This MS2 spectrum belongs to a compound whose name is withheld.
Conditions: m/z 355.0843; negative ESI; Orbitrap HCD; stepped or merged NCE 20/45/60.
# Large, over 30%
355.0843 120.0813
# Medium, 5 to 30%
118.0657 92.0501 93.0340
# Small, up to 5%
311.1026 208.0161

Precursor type [M-H]-; M(neutral) = 355.0843 + 1.0073 = 356.0916 Da.
60 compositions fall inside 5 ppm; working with C19H17ClN2O3 (-3.4 ppm; RDBE 12).
Annotated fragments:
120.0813 C8H10N-, loss of C11H6ClNO3
118.0657 C8H8N-, loss of C11H8ClNO3
92.0501 C6H6N-, loss of C13H10ClNO3
Bond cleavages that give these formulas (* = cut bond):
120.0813 *N(CC)c1ccccc1
118.0657 *N(CC)c1ccccc1
92.0501 *N(*)c1ccccc1
It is Laquinimod, C19H17ClN2O3; SMILES string CCN(C(=O)c1c(O)c2c(Cl)cccc2n(C)c1=O)c1ccccc1.
Class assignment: Anilides
